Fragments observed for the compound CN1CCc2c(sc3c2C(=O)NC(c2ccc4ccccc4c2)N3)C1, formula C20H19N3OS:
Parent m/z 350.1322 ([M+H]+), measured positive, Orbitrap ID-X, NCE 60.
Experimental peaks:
44.0496:11% "C2H6N+"
129.0704:8% "C10H9+"
152.0172:15% "C7H6NOS+"
156.0815:35% "C11H10N+"
202.0789:13%
203.0870:9%
247.0590:41% "C17H11S+"
248.0660:9% "C17H12S+"
262.0704:17% "C17H12NS+"
290.0656:100% "C18H12NOS+"
